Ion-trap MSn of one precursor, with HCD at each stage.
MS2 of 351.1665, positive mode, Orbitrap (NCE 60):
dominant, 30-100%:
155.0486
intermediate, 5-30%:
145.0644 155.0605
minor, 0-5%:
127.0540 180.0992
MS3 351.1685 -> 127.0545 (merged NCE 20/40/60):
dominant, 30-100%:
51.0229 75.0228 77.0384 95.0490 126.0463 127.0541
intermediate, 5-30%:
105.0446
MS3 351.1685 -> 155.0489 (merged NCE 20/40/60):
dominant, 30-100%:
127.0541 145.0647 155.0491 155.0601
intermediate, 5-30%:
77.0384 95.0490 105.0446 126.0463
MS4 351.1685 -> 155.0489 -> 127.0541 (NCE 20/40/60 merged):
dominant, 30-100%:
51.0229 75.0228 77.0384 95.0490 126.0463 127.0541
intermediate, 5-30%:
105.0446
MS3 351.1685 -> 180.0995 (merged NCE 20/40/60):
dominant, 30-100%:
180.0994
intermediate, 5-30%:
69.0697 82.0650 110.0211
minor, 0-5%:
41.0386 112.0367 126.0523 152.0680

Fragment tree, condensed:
C19H22F3N2O+ -(C9H15F3N2O)-> C10H7+
C19H22F3N2O+ -(C8H15F3N2)-> C11H7O+ -(CO)-> C10H7+
C19H22F3N2O+ -(C11H9NO)-> C8H13F3N+
{"adduct": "[M+H]+", "formula": "C19H21F3N2O", "smiles": "O=C(NCC1CCN(CC(F)(F)F)CC1)c1cccc2ccccc12"}
